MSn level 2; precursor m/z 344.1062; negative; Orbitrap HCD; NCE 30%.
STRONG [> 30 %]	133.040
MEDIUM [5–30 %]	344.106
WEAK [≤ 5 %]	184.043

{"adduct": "[M-H]-", "candidate_formulas": "C14H17F2N3O5 (-0.4 ppm), C17H19N3O3S (-3.6 ppm), C11H18F3N3O6 (-3.7 ppm); 36 CHNOPSFCl formulas within 5 ppm", "formula": "C17H19N3O3S", "groups": "sulfonamide; benzene ring; furan; pyrazole", "smiles": "Cc1ccc(S(=O)(=O)NCCn2cc(-c3ccco3)cn2)cc1C"}
